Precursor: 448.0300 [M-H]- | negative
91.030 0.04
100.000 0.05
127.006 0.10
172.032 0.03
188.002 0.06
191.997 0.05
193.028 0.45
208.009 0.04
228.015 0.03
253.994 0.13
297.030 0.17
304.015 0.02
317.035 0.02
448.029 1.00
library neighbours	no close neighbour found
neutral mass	449.0370
candidate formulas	C18H11Cl2F2N7O (+0.6 ppm), C12H21Cl2F3NO7P (-2.7 ppm), C14H19F3NO6PS2 (+6.5 ppm), C13H18Cl2FN3O9 (-7.0 ppm); 347 CHNOPSFCl formulas within 10 ppm
formula	C18H11Cl2F2N7O
groups	amide, benzene ring, pyridine, pyrazole, aryl chloride
smiles	c1nn(-c2ncccc2Cl)c(C(F)F)c1C(=O)Nc1ccc(-n2cncn2)c(Cl)c1
instrument	Bruker timsTOF Pro 2
collision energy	20/40/60 eV combined
ccs	203.0
